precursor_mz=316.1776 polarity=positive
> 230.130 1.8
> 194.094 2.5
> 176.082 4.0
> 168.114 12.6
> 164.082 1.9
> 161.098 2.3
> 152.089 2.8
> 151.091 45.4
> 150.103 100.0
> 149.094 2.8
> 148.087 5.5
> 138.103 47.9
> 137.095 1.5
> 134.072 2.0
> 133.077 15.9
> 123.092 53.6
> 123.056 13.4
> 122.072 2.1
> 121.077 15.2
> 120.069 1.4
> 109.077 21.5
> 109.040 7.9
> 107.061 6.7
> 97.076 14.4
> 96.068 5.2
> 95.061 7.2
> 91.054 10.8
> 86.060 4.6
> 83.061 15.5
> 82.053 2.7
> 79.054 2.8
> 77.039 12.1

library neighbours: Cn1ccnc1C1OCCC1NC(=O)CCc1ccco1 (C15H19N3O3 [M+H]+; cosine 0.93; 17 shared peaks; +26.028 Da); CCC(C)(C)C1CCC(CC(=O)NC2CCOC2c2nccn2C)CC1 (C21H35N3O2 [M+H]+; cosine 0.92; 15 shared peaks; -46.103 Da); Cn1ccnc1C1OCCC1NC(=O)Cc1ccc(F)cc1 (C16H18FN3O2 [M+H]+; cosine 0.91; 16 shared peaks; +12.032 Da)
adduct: [M+H]+
neutral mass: 315.1695
formula: C16H21N5O2
groups: amide; imidazole; alkyne
smiles: C#CCCC1(CCC(=O)NC2CCOC2c2nccn2C)N=N1
instrument: Bruker timsTOF Pro 2
collision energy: 40 eV
ccs: 170.3
